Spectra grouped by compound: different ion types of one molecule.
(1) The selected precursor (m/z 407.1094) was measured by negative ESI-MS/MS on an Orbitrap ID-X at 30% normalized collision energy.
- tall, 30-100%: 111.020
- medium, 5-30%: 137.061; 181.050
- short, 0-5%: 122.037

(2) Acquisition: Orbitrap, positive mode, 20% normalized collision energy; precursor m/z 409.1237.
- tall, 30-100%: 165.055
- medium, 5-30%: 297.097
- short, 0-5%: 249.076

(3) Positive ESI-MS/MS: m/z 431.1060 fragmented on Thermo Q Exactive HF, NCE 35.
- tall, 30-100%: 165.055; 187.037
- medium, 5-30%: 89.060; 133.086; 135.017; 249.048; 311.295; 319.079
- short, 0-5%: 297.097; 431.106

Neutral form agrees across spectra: 408.1167 from 407.1094 as [M-H]-, 408.1164 from 409.1237 as [M+H]+, 408.1168 from 431.1060 as [M+Na]+.
{"formula": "C18H20N2O9", "fragments": "from the [M+H]+ precursor, 297.097 C14H17O7+, 249.076 C13H13O5+, 165.055 C9H9O3+", "class": "Nucleosides, nucleotides, and analogues / Pyrimidine nucleosides", "smiles": "COc1cc(O)cc(C)c1C(=O)OC1C(O)C(CO)OC1n1ccc(=O)[nH]c1=O", "name": "Kipukasin H"}
